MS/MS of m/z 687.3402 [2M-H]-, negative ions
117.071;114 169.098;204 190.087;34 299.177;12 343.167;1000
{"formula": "C19H24N2O4", "fragments": "343.167 C19H23N2O4-; 190.087 C11H12NO2-; 169.098 C8H13N2O2-; 117.071 C9H9-", "smiles": "O=C(O)C1CN(C(=O)CN2CCCCCC2=O)CC1c1ccccc1", "instrument": "Bruker timsTOF Pro 2", "collision_energy": "20/40/60 eV combined", "ccs": "259.3"}
